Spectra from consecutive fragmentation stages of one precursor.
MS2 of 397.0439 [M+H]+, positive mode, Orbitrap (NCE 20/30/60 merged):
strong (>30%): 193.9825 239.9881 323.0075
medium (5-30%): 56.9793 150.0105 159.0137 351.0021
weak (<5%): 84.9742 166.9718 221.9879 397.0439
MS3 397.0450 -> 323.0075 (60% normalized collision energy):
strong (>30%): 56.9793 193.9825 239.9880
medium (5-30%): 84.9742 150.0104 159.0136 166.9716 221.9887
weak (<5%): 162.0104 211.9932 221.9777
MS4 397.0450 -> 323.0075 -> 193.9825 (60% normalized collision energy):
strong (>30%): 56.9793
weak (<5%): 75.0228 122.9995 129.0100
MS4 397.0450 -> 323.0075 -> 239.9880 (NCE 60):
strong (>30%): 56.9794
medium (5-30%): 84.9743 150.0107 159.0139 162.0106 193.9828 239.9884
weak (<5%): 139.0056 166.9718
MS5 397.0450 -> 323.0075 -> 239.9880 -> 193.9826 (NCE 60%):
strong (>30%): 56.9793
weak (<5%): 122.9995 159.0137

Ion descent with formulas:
C17H18ClN2O3S2+ -(C3H6O2)-> C14H12ClN2OS2+ -(C5H7NOS)-> C9H5ClNS+
Formula: C17H17ClN2O3S2
Smiles: CCOC(=O)C1CSCCN1C(=O)c1csc(-c2ccccc2Cl)n1
